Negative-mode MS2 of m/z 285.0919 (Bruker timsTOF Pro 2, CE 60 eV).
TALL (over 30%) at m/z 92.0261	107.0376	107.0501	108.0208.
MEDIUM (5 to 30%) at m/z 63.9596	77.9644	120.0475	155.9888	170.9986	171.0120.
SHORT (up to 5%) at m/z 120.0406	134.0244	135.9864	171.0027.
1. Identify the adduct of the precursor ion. [M-H]-
2. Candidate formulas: C12H18N2O4S (+1.6 ppm), C11H23ClO4S (-4.8 ppm), C8H18N2O9 (-7.2 ppm), C13H19O5P (+7.6 ppm), C11H21Cl2FN2O (-8.1 ppm); 42 CHNOPSFCl formulas within 10 ppm
3. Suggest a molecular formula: C12H18N2O4S
4. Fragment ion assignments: 171.0120 C7H7O3S-, 170.9986 C6H5NO3S-, 155.9888 C6H4O3S-, 107.0501 C7H7O-, 92.0261 C6H4O-
5. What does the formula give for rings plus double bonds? 5
6. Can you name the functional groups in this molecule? amide; methoxy; sulfonamide; benzene ring
7. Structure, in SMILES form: COc1ccc(S(=O)(=O)NC(C(N)=O)C(C)C)cc1
